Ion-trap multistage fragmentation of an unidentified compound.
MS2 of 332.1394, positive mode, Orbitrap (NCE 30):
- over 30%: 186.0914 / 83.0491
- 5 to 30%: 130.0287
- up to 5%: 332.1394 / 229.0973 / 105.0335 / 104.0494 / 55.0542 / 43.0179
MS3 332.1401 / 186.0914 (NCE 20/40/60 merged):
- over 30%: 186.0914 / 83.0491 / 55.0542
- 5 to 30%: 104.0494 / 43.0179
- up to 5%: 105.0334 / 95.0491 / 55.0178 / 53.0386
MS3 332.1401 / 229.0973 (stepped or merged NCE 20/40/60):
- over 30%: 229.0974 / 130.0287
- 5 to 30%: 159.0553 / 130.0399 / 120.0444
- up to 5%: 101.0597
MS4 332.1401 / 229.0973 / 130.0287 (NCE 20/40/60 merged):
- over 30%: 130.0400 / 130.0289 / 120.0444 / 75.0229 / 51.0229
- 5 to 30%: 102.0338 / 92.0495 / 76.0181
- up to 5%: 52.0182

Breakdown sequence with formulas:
C20H18N3O2+, minus C8H6N2O gives C12H12NO+
C20H18N3O2+, minus C7H5N gives C13H13N2O2+, minus C5H9NO gives C8H4NO+
{"adduct": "[M+H]+", "formula": "C20H17N3O2", "smiles": "Cc1oc(-c2ccccc2)nc1CCNC(=O)c1cccc(C#N)c1"}
